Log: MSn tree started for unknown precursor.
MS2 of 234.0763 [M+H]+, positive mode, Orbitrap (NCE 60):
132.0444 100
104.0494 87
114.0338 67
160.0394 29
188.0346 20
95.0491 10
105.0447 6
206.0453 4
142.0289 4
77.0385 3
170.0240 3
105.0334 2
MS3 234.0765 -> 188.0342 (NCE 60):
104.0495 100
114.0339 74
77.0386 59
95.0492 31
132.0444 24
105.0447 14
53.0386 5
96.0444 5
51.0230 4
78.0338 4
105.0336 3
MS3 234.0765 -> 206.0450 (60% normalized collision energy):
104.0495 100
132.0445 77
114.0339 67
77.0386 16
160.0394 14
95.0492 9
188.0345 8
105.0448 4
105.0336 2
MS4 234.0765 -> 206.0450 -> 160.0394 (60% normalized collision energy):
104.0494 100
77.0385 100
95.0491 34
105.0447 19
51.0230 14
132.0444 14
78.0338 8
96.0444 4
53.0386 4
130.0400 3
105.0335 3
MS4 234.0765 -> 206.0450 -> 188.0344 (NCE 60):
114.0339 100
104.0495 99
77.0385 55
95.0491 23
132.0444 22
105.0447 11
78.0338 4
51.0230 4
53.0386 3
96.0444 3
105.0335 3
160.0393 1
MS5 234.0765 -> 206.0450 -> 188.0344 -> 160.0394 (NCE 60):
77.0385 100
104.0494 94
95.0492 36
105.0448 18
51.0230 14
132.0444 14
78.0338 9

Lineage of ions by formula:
C12H12NO4+ -(C2H6O)-> C10H6NO3+
C12H12NO4+ -(C2H4)-> C10H8NO4+ -(CH2O2)-> C9H6NO2+
C12H12NO4+ -(C2H4)-> C10H8NO4+ -(H2O)-> C10H6NO3+ -(CO)-> C9H6NO2+
FORMULA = C12H11NO4
NAME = ethyl 2,3-dioxo-1,4-dihydroquinoline-4-carboxylate
SMILES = CCOC(=O)C1C(=O)C(=O)Nc2ccccc21
